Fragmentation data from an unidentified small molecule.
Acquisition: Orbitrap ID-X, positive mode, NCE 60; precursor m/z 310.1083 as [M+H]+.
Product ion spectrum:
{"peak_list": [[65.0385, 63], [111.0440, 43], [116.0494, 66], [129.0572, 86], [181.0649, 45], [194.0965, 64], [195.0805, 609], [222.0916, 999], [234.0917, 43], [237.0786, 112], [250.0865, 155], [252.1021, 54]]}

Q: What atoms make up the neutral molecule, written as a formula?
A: C18H15NO4
Q: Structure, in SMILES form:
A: COC(=O)c1nc(C)c2cc(Oc3ccccc3)ccc2c1O
